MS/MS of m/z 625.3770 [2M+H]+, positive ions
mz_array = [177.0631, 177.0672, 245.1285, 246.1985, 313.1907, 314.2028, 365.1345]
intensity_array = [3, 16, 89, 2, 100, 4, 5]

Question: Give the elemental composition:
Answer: C19H24N2O2
Question: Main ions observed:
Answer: 313.1907 C19H25N2O2+, 245.1285 C14H17N2O2+, 177.0672 C9H9N2O2+
Question: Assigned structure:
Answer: c1ccc2c(CC(=O)N(C3CCCC3)C3CCCC3)noc2c1
Question: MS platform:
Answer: Bruker timsTOF Pro 2
Question: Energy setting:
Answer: 40 eV
Question: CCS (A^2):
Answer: 248.8
